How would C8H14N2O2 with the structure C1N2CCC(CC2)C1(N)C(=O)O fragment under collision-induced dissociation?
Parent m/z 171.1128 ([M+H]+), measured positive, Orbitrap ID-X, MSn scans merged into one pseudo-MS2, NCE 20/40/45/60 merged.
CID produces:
TALL: 171.1128. MEDIUM: 68.0492, 81.0696, 82.0648, 93.0696, 95.0727, 110.0962. SHORT: 94.0650.
